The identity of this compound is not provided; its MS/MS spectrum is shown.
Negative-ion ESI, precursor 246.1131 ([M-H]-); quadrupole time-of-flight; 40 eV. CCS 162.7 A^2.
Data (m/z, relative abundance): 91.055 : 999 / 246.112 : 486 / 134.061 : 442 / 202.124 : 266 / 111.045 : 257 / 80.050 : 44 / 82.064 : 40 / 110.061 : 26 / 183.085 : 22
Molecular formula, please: C14H17NO3. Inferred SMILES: Cc1cccc(C(=O)NC2CCC(C(=O)O)C2)c1.
